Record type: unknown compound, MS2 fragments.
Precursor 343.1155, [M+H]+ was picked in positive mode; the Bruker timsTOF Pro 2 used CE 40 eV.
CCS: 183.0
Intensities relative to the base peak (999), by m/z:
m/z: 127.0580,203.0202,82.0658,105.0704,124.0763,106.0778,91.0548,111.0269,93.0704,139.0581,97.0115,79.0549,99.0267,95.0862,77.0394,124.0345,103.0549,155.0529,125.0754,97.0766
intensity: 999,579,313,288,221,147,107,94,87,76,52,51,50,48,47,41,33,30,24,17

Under [M+H]+, neutral M equals 343.1155 - 1.0073 = 342.1082 Da.
82 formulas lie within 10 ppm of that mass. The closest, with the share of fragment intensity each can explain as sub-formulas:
C10H17F3N6O2S -1.0 ppm, 100%
C13H16F2N6OS +2.3 ppm, 100%
C11H21F2N4O2PS -2.5 ppm, 100%
C15H22N2O3S2 +3.0 ppm, 100%
Coverage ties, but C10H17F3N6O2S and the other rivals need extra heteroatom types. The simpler C15H22N2O3S2 is right (+3.0 ppm; RDBE 6).
Explained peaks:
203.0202 C8H11O2S2+, loss of C7H12N2O
139.0581 C8H11S+, loss of C7H12N2O3S
127.0580 C7H11S+, loss of C8H12N2O3S
124.0763 C7H10NO+, loss of C8H13NO2S2
82.0658 C5H8N+, loss of C10H15NO3S2
Parts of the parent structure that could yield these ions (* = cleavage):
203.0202 *S(=O)(=O)c1ccc(C(C)(C)C)s1
139.0581 *c1ccc(C(C)(C)C)s1
124.0763 *CCc1c(C)noc1C
The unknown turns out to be 5-tert-butyl-N-[2-(3,5-dimethyl-1,2-oxazol-4-yl)ethyl]thiophene-2-sulfonamide; its formula is C15H22N2O3S2 and its SMILES is O=S(=O)(NCCc1c(C)noc1C)c1ccc(C(C)(C)C)s1.
